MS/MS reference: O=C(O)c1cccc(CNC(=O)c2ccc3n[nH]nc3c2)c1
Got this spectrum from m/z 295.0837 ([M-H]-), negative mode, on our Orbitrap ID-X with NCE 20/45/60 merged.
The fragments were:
41.998 28 CNO-
49.008 54
90.035 714
117.033 36 C6H3N3-
118.041 171 C6H4N3-
132.033 21
251.093 213 C14H11N4O-
295.083 999 C15H11N4O3-
